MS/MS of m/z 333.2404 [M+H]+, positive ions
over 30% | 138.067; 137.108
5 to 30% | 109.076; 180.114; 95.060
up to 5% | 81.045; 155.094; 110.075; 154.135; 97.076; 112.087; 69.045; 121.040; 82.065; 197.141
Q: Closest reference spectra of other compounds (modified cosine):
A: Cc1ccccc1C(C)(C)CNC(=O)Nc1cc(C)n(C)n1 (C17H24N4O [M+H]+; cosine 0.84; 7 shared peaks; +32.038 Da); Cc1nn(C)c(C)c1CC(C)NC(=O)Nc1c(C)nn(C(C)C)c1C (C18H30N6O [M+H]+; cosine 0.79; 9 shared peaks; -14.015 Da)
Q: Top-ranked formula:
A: C17H28N6O
Q: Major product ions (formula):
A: 180.114 C9H14N3O+; 138.067 C6H8N3O+; 137.108 C8H13N2+; 109.076 C6H9N2+; 95.060 C5H7N2+
Q: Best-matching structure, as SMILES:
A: CCC(NC(=O)Nc1c(C)nn(C(C)C)c1C)c1cnn(CC)c1
Q: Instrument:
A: Bruker timsTOF Pro 2
Q: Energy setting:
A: 40 eV
Q: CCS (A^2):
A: 188.4
